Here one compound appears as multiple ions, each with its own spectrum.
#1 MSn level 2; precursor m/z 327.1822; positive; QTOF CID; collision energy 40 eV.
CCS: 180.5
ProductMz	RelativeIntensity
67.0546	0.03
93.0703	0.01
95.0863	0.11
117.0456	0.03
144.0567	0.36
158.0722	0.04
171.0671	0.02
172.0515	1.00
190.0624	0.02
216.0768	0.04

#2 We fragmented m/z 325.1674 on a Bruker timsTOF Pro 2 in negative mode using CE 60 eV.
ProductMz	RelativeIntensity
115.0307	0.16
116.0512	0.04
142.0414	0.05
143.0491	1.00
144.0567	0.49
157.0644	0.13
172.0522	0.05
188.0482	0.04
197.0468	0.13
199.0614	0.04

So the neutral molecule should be 326.1749 from 327.1822 as [M+H]+; 326.1747 from 325.1674 as [M-H]-.
Question: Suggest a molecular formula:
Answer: C18H22N4O2
Question: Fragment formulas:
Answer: from the [M-H]- precursor, 197.0468 C10H5N4O-; 172.0522 C9H6N3O-; 144.0567 C8H6N3-; 143.0491 C10H7O-; 142.0414 C8H4N3-
Question: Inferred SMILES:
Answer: O=C(c1cccc(-c2ncn[nH]2)c1)N1CCOC2(CCCCC2)C1
Question: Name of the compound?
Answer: 4-[3-(1H-1,2,4-triazol-5-yl)benzoyl]-1-oxa-4-azaspiro[5.5]undecane
